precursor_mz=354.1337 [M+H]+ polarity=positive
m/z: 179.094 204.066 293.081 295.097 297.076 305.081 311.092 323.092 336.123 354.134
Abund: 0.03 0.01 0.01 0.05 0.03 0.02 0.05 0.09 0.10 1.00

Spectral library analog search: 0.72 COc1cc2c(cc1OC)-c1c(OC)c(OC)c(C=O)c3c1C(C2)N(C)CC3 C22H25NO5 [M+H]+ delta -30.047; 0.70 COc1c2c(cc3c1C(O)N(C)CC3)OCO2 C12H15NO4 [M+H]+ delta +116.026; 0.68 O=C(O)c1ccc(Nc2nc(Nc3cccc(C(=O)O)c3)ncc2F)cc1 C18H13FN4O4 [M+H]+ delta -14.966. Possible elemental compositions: C20H19NO5 (+0.3 ppm), C10H17F2N7O5 (+1.4 ppm), C12H23N3O7S (+2.1 ppm), C13H21F6NOS (+4.6 ppm), C15H20ClF4N3 (-5.0 ppm); 37 CHNOPSFCl formulas within 5 ppm. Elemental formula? C20H19NO5. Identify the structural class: Indanes / Indanones. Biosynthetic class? Alkaloids; Tyrosine alkaloids. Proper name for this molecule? Parfumine. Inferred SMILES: COc1cc2c(cc1O)C1(Cc3ccc4c(c3C1=O)OCO4)N(C)CC2. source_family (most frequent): Papaveraceae. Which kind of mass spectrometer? Orbitrap ID-X. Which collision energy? NCE 20%.
